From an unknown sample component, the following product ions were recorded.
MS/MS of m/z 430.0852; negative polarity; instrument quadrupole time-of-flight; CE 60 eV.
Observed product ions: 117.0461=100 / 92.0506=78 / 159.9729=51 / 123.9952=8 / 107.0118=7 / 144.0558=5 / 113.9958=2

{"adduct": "[M-H]-", "formula": "C20H19Cl2N5O2", "smiles": "C(=O)(CN(CCC)C(=O)c1cnn(-c2ccccc2)n1)Nc1cc(Cl)ccc1Cl"}
